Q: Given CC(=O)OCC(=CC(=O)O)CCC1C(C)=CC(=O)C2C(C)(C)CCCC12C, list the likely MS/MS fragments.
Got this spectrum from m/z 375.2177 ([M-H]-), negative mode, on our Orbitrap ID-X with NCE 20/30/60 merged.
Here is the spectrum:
m=375.2154;h=63(C22H31O5-) m=289.2161;h=32(C19H29O2-) m=205.1592;h=63(C14H21O-) m=189.1279;h=38(C13H17O-) m=157.0506;h=29(C7H9O4-) m=113.0608;h=78(C6H9O2-) m=95.0502;h=52(C6H7O-) m=59.0136;h=100(C2H3O2-)
